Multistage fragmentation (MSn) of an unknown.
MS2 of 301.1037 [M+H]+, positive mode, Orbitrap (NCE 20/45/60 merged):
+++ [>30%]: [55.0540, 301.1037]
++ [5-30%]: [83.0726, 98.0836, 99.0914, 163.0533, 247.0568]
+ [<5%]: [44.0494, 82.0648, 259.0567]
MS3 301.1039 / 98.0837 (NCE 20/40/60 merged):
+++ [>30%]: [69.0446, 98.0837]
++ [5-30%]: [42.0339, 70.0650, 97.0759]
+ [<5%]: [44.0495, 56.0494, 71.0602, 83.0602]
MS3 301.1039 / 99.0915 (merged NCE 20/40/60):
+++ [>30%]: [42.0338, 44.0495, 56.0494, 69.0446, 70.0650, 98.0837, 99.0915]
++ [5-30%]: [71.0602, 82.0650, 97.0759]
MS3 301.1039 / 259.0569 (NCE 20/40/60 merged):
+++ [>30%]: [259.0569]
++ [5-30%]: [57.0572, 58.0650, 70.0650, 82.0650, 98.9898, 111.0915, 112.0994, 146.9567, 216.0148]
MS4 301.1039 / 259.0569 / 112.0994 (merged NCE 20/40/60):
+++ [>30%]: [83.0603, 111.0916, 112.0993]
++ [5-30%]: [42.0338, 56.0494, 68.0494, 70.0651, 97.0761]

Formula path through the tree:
C13H21N2O2S2+, minus C8H11O2S2 gives C5H10N2+
C13H21N2O2S2+, minus C8H10O2S2 gives C5H11N2+
C13H21N2O2S2+, minus C3H6 gives C10H15N2O2S2+, minus C4H3O2S2 gives C6H12N2+
FORMULA: C13H20N2O2S2
SMILES: O=S(=O)(c1cccs1)N1CCCN(C2CCC2)CC1
